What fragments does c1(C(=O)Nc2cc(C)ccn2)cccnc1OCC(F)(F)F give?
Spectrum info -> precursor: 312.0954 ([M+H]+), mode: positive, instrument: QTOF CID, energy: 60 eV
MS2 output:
65.0386: 4.7 | 76.0182: 16.1 | 78.0337: 7.0 | 84.0242: 4.7 | 90.0341: 2.2 | 92.0496: 20.4 | 93.0211: 5.3 | 96.0248: 100.0 | 98.0403: 2.8 | 101.0202: 3.7 | 106.0294: 2.4 | 108.0240: 2.2 | 110.0217: 3.0 | 124.0195: 9.3 | 126.0356: 7.8 | 128.0309: 10.2 | 156.0258: 6.9 | 176.0325: 21.9 | 184.0216: 4.9 | 204.0269: 13.5
Ion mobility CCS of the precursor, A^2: 161.1
